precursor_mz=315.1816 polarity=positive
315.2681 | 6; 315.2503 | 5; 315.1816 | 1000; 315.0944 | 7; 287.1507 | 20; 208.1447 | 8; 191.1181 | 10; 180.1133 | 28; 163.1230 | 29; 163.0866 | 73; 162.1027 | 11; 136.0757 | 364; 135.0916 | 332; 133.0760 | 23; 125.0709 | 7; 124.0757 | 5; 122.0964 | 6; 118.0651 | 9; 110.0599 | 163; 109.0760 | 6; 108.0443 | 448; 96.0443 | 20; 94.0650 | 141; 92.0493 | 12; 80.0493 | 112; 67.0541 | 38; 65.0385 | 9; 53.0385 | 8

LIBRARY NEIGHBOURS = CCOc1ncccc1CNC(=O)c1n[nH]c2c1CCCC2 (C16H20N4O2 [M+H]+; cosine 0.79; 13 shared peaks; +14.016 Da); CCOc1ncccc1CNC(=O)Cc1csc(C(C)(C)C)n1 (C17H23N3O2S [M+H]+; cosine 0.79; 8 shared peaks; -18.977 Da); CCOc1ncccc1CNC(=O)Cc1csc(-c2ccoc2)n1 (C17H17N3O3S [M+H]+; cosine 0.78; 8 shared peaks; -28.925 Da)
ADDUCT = [M+H]+
FORMULA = C17H22N4O2
FRAGMENTS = 136.0757 C8H10NO+, 135.0916 C8H11N2+, 108.0443 C6H6NO+
SMILES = C(NC(=O)C1CCc2nc(C)[nH]c2C1)c1cccnc1OCC
INSTRUMENT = Orbitrap ID-X
COLLISION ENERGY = merged NCE 20/45/60
